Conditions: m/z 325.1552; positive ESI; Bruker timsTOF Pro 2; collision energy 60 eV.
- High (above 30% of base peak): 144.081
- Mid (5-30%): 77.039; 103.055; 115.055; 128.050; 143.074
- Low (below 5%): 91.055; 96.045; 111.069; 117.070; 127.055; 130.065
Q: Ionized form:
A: [M+H]+
Q: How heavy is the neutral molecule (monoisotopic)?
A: 324.1474
Q: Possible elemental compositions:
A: C14H23F3N2OS (-1.2 ppm), C19H20N2O3 (+1.6 ppm), C14H21ClN6O (+4.3 ppm); 42 CHNOPSFCl formulas within 10 ppm
Q: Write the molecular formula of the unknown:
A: C19H20N2O3
Q: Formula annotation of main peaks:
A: 144.081 C10H10N+; 143.074 C10H9N+; 128.050 C9H6N+; 115.055 C9H7+; 77.039 C6H5+
Q: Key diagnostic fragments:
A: 130.065 = indolylmethyl (quinolinium); 77.039 = phenyl
Q: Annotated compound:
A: N-(3,5-dimethoxyphenyl)-2-(1-methyl-1H-indol-3-yl)acetamide
Q: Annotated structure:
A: COc1cc(NC(=O)Cc2cn(C)c3ccccc23)cc(OC)c1
